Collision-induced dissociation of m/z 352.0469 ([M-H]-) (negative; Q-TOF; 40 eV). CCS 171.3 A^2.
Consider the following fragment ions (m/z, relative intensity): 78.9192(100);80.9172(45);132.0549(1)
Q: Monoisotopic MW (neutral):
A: 353.0539
Q: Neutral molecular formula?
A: C15H17BrFN3O
Q: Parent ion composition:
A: C15H16BrFN3O-
Q: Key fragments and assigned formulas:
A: 78.9192 Br-
Q: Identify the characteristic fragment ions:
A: 78.9192 = bromide
Q: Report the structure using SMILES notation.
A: COC1CC(c2ncc[nH]2)N(Cc2ccc(F)cc2Br)C1
